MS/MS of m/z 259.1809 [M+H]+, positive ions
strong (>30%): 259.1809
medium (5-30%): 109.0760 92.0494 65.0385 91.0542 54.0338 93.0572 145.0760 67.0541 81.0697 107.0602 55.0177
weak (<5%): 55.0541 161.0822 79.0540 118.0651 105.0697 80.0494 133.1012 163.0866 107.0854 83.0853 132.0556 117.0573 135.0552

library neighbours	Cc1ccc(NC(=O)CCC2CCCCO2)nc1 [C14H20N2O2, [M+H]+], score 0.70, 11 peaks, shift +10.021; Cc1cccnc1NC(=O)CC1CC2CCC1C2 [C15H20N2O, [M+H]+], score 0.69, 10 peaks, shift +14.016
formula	C16H22N2O
fragments	109.0760 C6H9N2+; 92.0494 C6H6N+; 91.0542 C7H7+; 65.0385 C5H5+; 54.0338 C3H4N+
smiles	O=C(NCc1cccnc1)C1CC1C1CCCCC1
instrument	Orbitrap ID-X, MSn scans merged into one pseudo-MS2
collision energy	stepped or merged NCE 20/40/45/60
